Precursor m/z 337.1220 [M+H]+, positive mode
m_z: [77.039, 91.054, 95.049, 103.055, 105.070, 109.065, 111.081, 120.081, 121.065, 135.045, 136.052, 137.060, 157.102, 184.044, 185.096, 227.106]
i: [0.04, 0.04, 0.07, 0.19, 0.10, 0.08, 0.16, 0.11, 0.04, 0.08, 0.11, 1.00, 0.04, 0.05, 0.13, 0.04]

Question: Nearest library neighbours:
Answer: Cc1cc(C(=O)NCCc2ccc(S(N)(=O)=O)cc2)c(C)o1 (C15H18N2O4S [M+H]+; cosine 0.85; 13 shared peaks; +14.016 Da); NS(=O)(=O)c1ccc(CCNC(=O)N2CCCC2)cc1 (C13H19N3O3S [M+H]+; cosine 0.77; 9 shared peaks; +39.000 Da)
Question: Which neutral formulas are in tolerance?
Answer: C16H20N2O4S (+1.0 ppm), C9H15ClF2N10 (+2.8 ppm), C11H15F3N6O3 (-3.1 ppm), C17H21FN2S2 (+5.1 ppm), C13H21ClF4O3 (+9.5 ppm); 75 CHNOPSFCl formulas within 10 ppm
Question: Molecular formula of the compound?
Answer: C16H20N2O4S
Question: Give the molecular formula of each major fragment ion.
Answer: 137.060 C8H9O2+, 136.052 C8H8O2+, 135.045 C8H7O2+, 120.081 C8H10N+, 111.081 C7H11O+, 109.065 C7H9O+, 105.070 C8H9+, 103.055 C8H7+
Question: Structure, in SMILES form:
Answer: c1cc(CCNC(=O)c2c(C)oc(C)c2C)ccc1S(N)(=O)=O
Question: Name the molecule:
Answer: 2,4,5-trimethyl-N-[2-(4-sulfamoylphenyl)ethyl]furan-3-carboxamide
Question: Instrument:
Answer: Bruker timsTOF Pro 2
Question: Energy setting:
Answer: 40 eV
Question: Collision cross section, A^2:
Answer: 175.5
